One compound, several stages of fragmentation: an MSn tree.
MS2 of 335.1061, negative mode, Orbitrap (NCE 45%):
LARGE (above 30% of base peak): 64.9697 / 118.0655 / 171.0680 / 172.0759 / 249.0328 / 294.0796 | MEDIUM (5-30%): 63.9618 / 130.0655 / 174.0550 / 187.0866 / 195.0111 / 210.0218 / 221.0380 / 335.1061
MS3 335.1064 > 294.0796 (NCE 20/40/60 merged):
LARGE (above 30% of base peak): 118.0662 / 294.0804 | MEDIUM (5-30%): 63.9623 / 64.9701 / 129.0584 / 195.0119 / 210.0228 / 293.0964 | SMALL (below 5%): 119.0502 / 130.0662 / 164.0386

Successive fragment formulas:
C16H19N2O4S- -(C2H3N)-> C14H16NO4S-
- Which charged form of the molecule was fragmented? [M-H]-
- From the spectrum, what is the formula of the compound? C16H20N2O4S
- Canonical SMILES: c1cc(-c2c(C)noc2C)ccc1S(=O)(=O)NCC1CCCO1
- Identify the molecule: 4-(3,5-DIMETHYL-1,2-OXAZOL-4-YL)-N-[(OXOLAN-2-YL)METHYL]BENZENE-1-SULFONAMIDE
